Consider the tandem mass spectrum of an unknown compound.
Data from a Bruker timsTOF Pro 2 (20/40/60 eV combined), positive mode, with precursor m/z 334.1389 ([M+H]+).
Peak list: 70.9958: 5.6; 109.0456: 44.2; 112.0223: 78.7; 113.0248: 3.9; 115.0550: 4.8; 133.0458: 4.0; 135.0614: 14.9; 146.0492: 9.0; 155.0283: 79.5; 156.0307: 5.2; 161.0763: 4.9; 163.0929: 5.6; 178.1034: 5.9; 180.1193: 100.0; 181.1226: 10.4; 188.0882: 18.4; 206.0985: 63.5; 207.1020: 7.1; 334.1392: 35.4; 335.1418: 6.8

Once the [M+H]+ adduct is accounted for, M = 334.1389 - 1.0073 = 333.1316 Da.
Mass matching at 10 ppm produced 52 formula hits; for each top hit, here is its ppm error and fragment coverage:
C17H20FN3OS +1.5 ppm, 99%
C14H21F2N3O2S -1.9 ppm, 99%
C9H16F5N7O -6.1 ppm, 97%
C10H17F2N9S +6.2 ppm, 97%
The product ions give C17H20FN3OS and C14H21F2N3O2S the same support; formula: C17H20FN3OS (+1.5 ppm, RDBE 9).
Major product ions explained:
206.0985 C12H13FNO+, loss of C5H8N2S
188.0882 C12H11FN+, loss of C5H10N2OS
180.1193 C11H15FN+, loss of C6H6N2OS
178.1034 C11H13FN+, loss of C6H8N2OS
163.0929 C11H12F+, loss of C6H9N3OS
135.0614 C9H8F+, loss of C8H13N3OS
109.0456 C7H6F+, loss of C10H15N3OS; fluorobenzyl
Cleaved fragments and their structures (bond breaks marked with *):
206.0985 *C(=O)N1CCCC1Cc1cccc(F)c1
180.1193 *N1CCCC1Cc1cccc(F)c1
178.1034 *N1CCCC1Cc1cccc(F)c1
163.0929 *CCCC(*)Cc1cccc(F)c1
Formula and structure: C17H20FN3OS; Cc1nc(CNC(=O)N2CCCC2Cc2cccc(F)c2)cs1
